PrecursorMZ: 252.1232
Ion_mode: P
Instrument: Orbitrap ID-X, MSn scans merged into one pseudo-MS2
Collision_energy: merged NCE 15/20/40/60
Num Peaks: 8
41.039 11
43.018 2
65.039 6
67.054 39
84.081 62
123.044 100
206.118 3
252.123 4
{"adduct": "[M+H]+", "neutral_mass": "251.1158", "candidate_formulas": "C13H17NO4 (+0.7 ppm), C11H19F2NOS (+1.5 ppm), C10H18FNO5 (-3.9 ppm), C8H18ClN5O2 (+4.1 ppm), C7H18N5O3P (+4.8 ppm); 6 CHNOPSFCl formulas within 5 ppm", "formula": "C13H17NO4", "smiles": "c1c(C(=O)N(C2CC2)C(C)C(=O)O)oc(C)c1C"}
